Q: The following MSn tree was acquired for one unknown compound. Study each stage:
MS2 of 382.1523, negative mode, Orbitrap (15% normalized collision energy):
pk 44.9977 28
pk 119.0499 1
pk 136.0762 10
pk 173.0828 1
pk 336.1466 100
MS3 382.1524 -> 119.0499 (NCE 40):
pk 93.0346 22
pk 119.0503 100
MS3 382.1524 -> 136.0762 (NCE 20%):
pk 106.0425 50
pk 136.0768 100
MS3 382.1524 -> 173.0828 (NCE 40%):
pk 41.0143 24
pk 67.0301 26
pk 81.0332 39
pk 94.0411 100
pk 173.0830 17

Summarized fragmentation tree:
C19H20N5O4- -(C11H13N5O3)-> C8H7O-
C19H20N5O4- -(C11H10N4O3)-> C8H10NO-
C19H20N5O4- -(C10H11NO4)-> C9H9N4-
adduct	[M+HCOO]-
formula	C18H19N5O2
smiles	O=C(NCCc1ccc(O)cc1)Nc1ccn(Cc2ccccn2)n1
